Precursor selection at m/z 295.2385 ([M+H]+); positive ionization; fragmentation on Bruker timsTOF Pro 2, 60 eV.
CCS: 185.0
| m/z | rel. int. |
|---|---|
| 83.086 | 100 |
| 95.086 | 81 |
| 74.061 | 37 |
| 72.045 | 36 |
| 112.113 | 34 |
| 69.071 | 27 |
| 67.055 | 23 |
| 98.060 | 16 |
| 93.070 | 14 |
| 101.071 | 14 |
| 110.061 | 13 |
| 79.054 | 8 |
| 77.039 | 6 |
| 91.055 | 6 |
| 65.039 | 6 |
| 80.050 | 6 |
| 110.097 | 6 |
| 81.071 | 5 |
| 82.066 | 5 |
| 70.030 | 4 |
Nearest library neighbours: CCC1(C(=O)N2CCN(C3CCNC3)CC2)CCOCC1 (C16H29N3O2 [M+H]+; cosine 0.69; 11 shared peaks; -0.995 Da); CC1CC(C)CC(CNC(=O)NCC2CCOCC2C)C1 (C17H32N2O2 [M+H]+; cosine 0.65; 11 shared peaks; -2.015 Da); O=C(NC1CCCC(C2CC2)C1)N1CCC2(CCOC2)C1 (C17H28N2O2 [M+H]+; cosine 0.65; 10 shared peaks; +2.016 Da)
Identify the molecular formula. C17H30N2O2
Determine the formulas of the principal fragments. 112.113 C7H14N+, 98.060 C5H8NO+, 95.086 C7H11+, 83.086 C6H11+, 74.061 C3H8NO+, 72.045 C3H6NO+, 69.071 C5H9+, 67.055 C5H7+
Name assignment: 1-cyclohexyl-N-(2,2-dimethyloxan-4-yl)azetidine-3-carboxamide
Best-matching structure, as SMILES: C1CCCC(N2CC(C(=O)NC3CCOC(C)(C)C3)C2)C1
